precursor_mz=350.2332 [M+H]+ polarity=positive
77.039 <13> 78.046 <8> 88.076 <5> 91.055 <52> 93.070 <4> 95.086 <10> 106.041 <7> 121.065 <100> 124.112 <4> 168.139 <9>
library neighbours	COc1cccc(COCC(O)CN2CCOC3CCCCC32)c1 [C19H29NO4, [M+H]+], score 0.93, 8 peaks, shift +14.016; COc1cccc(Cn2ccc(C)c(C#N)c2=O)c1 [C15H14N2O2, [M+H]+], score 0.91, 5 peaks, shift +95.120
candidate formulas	C20H31NO4 (+1.8 ppm), C18H33F2NOS (+2.4 ppm), C15H32ClN5O2 (+4.2 ppm), C21H32FNS (+5.7 ppm); 17 CHNOPSFCl formulas within 10 ppm
formula	C20H31NO4
precursor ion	C20H32NO4+
fragments	168.139 C10H18NO+; 121.065 C8H9O+; 106.041 C7H6O+; 95.086 C7H11+; 91.055 C7H7+; 88.076 C4H10NO+; 78.046 C6H6+; 77.039 C6H5+
diagnostic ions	91.055 = benzyl/tropylium; 77.039 = phenyl
rdbe	6
smiles	C(O)(COCc1cccc(OC)c1)CN1CCOC2(CCCCC2)C1
instrument	Bruker timsTOF Pro 2
collision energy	60 eV
ccs	179.7
